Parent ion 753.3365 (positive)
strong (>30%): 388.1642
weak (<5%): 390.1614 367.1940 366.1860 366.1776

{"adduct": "[2M+Na]+", "formula": "C21H23N3O3", "fragments": "388.1642 C21H23N3NaO3+", "instrument": "Bruker timsTOF Pro 2", "collision_energy": "20 eV", "ccs": "264.2"}
